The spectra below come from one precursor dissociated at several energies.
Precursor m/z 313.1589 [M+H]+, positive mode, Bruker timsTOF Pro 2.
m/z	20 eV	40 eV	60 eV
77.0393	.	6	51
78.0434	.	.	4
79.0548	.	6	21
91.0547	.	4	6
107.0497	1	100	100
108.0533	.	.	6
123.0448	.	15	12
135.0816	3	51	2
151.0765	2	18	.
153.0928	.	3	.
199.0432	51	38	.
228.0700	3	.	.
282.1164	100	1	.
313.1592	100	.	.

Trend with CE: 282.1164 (C14H20NO3S+) dominant early, 107.0497 (C7H7O+) dominant late.
Main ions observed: 282.1164 C14H20NO3S+, 199.0432 C9H11O3S+, 135.0816 C9H11O+, 107.0497 C7H7O+, 79.0548 C6H7+, 77.0393 C6H5+
Best-fit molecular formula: C15H24N2O3S
Enter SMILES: CCOc1ccc(S(=O)(=O)N2CCCC(NC)C2)c(C)c1
